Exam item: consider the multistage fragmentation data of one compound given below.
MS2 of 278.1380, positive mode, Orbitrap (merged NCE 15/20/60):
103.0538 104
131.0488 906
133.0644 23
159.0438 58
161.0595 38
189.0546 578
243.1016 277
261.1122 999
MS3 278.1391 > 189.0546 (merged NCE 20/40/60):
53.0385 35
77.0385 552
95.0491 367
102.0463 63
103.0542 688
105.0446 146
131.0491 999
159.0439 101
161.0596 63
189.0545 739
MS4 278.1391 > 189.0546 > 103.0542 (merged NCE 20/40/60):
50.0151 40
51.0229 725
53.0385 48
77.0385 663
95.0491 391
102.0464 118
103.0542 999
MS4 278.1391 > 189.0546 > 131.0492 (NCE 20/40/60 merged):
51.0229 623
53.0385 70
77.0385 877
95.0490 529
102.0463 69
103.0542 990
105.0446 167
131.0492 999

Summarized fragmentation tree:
C15H20NO4+ -(C4H11NO)-> C11H9O3+ -(C3H2O3)-> C8H7+
C15H20NO4+ -(C4H11NO)-> C11H9O3+ -(C2H2O2)-> C9H7O+
Adduct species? [M+NH4]+. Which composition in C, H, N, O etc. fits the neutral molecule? C15H16O4. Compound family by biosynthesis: Shikimates and Phenylpropanoids; Coumarins. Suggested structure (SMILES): COc1ccc2ccc(=O)oc2c1CC(=O)C(C)C. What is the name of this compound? Isomeranzin.
